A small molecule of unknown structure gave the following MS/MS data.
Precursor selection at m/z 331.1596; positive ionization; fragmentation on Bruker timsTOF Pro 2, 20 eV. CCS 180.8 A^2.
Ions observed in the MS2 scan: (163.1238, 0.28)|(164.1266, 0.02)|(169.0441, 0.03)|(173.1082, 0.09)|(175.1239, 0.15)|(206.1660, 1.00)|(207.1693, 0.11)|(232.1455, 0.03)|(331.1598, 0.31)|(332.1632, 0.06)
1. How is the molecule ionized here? [M+H]+
2. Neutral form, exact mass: 330.1514
3. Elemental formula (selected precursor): C17H23N4OS+
4. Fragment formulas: 206.1660 C12H20N3+; 175.1239 C11H15N2+; 173.1082 C11H13N2+; 163.1238 C10H15N2+
5. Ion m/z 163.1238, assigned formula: C10H15N2+
6. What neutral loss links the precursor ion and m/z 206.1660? C5H3NOS
7. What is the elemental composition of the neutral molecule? C17H22N4OS
8. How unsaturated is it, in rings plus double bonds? 9
9. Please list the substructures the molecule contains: tertiary amine, urea, pyridine, pyrrolidine, thiophene
10. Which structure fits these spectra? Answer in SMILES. CN(CC1CCN(C)C1c1cccnc1)C(=O)Nc1ccsc1
11. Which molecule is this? 3-methyl-3-{[(2R,3S)-1-methyl-2-(pyridin-3-yl)pyrrolidin-3-yl]methyl}-1-(thiophen-3-yl)urea
